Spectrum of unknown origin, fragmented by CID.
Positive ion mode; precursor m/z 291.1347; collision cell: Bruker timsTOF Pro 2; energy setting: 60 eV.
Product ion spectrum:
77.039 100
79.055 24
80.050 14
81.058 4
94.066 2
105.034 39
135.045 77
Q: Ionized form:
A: [M+H]+
Q: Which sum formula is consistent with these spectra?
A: C15H18N2O4
Q: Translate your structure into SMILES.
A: O=C(NCc1cccc2c1OCO2)N1CC(O)(C2CC2)C1
